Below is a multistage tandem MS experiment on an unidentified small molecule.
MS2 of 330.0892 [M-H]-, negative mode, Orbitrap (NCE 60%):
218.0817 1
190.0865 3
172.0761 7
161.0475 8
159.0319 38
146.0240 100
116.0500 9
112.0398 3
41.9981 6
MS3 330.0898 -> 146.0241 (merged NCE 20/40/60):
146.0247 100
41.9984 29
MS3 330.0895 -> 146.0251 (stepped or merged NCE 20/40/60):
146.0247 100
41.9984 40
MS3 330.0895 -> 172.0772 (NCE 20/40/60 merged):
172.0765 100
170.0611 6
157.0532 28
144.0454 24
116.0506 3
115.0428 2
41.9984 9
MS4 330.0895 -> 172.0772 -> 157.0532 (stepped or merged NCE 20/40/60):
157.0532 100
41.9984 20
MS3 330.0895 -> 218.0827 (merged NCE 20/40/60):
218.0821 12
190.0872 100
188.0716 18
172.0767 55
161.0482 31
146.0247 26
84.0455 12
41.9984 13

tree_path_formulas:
C18H17ClNO3- -(C10H13ClO)-> C8H4NO2-
C18H17ClNO3- -(C10H13ClO)-> C8H4NO2-
C18H17ClNO3- -(C7H7ClO2)-> C11H10NO- -(CH3)-> C10H7NO-
C18H17ClNO3- -(C6H5Cl)-> C12H12NO3-
1. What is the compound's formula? C18H18ClNO3
2. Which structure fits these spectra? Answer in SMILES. CCC(CO)NC(=O)c1ccccc1C(=O)c1ccc(Cl)cc1
